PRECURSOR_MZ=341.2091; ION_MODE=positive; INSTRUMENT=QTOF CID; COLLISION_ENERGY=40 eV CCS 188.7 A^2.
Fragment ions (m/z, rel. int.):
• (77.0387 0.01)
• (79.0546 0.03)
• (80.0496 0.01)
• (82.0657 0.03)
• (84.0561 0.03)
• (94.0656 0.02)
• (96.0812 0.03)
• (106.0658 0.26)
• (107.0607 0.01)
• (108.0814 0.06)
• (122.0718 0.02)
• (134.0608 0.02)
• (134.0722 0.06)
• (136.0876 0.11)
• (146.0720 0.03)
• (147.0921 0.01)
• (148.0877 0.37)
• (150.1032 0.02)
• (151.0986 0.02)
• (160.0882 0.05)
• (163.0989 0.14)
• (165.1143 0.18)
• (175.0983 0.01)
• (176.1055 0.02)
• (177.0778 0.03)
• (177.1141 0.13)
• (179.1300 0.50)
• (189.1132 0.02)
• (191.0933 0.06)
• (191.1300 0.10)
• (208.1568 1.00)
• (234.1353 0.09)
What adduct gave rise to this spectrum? [M+H]+. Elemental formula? C18H24N6O. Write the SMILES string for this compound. Cc1nnc(C2CN(C)CC23CN(C(=O)c2[nH]ccc2C2CC2)C3)[nH]1.
